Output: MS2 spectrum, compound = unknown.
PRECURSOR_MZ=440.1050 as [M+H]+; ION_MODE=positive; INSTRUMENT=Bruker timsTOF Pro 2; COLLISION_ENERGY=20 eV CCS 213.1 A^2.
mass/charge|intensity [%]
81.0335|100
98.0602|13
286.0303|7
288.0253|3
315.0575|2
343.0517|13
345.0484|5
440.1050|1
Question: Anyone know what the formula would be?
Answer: C19H22ClN3O5S
Question: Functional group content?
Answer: amide; sulfonamide; benzene ring; piperidine; furan; aryl chloride
Question: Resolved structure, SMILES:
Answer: O=C(CNC(=O)c1cc(S(=O)(=O)N2CCCCC2)ccc1Cl)NCc1ccco1
Question: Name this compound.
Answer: 2-{[2-chloro-5-(piperidine-1-sulfonyl)phenyl]formamido}-N-[(furan-2-yl)methyl]acetamide
